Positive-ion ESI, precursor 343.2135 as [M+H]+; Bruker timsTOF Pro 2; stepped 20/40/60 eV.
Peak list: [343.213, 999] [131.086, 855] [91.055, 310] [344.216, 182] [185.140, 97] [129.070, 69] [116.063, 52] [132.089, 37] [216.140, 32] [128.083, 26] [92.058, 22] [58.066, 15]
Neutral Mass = 342.2056
Precursor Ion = C19H27N4O2+
Fragments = 185.140 C8H17N4O+; 131.086 C10H11+; 129.070 C10H9+; 116.063 C9H8+; 91.055 C7H7+
Diagnostic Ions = 91.055 = benzyl/tropylium
Formula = C19H26N4O2
Rdbe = 9
Smiles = CN(C)Cc1nc(C(C)(C)NC(=O)C2CCCc3ccccc32)no1
Name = N-(2-{5-[(dimethylamino)methyl]-1,2,4-oxadiazol-3-yl}propan-2-yl)-1,2,3,4-tetrahydronaphthalene-1-carboxamide
